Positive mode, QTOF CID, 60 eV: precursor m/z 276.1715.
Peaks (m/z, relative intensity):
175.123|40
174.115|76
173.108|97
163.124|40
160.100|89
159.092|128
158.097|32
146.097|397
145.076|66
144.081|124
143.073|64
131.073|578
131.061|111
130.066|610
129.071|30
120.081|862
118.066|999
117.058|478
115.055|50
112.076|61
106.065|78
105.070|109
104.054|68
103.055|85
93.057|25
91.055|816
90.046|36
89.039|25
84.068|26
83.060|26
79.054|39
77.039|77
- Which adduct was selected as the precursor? [M+H]+
- What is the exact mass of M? 275.1634
- Annotated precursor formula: C15H22N3O2+
- Peak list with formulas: 159.092 C10H11N2+; 146.097 C10H12N+; 131.073 C9H9N+; 130.066 C9H8N+; 120.081 C8H10N+; 118.066 C8H8N+; 117.058 C8H7N+; 91.055 C7H7+
- Which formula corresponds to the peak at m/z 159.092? C10H11N2+
- Precursor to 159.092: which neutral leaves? C5H11NO2
- Class-specific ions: 91.055 = benzyl/tropylium
- Molecular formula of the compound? C15H21N3O2
- What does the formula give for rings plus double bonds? 7
- Substructures: amide, aniline nitrogen, benzene ring, piperazine
- Elucidated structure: c1ccc(N2CCN(C(C)=O)CC2)c(CNC(C)=O)c1
